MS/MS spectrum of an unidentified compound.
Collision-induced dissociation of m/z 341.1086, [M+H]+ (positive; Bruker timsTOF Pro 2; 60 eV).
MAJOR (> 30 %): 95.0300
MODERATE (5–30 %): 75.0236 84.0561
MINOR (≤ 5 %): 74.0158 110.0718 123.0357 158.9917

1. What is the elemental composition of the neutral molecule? C14H17FN4O3S
2. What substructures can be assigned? methoxy; sulfonamide; benzene ring; pyrrolidine; aryl fluoride
3. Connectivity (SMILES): O(C)C1CC(c2nncn2C)N(S(=O)(=O)c2cccc(F)c2)C1
